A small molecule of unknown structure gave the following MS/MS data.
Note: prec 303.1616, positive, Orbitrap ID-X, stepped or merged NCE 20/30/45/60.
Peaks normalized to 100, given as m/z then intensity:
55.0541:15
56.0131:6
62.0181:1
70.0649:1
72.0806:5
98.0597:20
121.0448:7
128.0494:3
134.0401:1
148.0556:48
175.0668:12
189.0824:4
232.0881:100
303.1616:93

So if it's [M+H]+, the molecule itself is 303.1616 - 1.0073 = 302.1543 Da.
Got 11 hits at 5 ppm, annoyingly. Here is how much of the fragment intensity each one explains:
C16H19FN4O +0.1 ppm, 100%
C8H21ClF2N8 -0.8 ppm, 54%
C8H23FN6O3S +2.3 ppm, 31%
C15H26O4S -2.8 ppm, 29%
C13H20F2N4O2 -3.7 ppm, 24%
Annotation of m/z 98.0597 as C5H8NO+ requires C16H19FN4O; C8H21ClF2N8 cannot supply it.
Fragment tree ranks C16H19FN4O first (+0.1 ppm, RDBE 9).
Product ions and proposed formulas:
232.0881 C12H11FN3O+, loss of pyrrolidine (C4H9N)
189.0824 C11H10FN2+, loss of C5H10N2O
175.0668 C10H8FN2+, loss of C6H12N2O
98.0597 C5H8NO+, loss of C11H12FN3
72.0806 C4H10N+, loss of C12H10FN3O
56.0131 C2H2NO+, loss of C14H18FN3
55.0541 C4H7+, loss of C12H13FN4O
Which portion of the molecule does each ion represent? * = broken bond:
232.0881 *C(=O)NCc1cc(F)ccc1-n1ccnc1C
189.0824 *Cc1cc(F)ccc1-n1ccnc1C
175.0668 *c1cc(F)ccc1-n1ccnc1C
98.0597 *C(=O)N1CCCC1
Match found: C16H19FN4O / Cc1nccn1-c1ccc(F)cc1CNC(=O)N1CCCC1
